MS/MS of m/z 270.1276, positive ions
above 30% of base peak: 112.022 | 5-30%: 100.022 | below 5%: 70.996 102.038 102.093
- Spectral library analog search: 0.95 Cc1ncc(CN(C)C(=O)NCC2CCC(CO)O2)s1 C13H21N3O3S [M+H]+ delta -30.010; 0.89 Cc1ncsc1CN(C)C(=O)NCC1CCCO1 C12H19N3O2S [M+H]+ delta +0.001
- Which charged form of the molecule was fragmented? [M+H]+
- Monoisotopic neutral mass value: 269.1198
- Chemical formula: C12H19N3O2S
- Structural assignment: Cc1ncc(CN(C)C(=O)NCC2CCCO2)s1
- Instrument: Bruker timsTOF Pro 2
- Collision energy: 40 eV
- Collision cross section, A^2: 167.7
